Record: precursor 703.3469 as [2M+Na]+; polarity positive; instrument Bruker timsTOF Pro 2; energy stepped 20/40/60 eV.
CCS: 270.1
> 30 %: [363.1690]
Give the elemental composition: C20H24N2O3. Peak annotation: 363.1690 C20H24N2NaO3+.
